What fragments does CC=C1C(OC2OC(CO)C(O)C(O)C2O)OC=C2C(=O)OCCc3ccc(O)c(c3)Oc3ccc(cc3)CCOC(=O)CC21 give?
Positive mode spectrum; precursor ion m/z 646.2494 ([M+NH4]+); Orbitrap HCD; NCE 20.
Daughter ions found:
dominant: 257.1172, 389.1386 [C24H21O5+], 449.1591 [C26H25O7+]
intermediate: 239.1068, 407.1490 [C24H23O6+], 431.1490 [C26H23O6+]
minor: 403.1522 [C25H23O5+], 467.1693 [C26H27O8+]
